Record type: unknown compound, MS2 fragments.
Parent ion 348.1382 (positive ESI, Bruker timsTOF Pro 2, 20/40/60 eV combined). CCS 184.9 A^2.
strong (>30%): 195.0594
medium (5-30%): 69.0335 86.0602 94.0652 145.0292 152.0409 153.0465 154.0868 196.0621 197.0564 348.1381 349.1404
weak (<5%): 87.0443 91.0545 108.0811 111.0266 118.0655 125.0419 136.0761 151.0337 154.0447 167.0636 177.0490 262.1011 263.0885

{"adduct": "[M+H]+", "neutral_mass": "347.1304", "precursor_ion": "C17H22N3O3S+", "fragments": "195.0594 C9H11N2OS+; 154.0868 C8H12NO2+; 152.0409 C7H8N2S+; 86.0602 C4H8NO+; 69.0335 C4H5O+", "formula": "C17H21N3O3S", "rdbe": "9", "groups": "amide, furan, thiazole", "smiles": "Cc1cc(-c2csc(NC(=O)CCCNC(=O)C3CC3)n2)c(C)o1"}
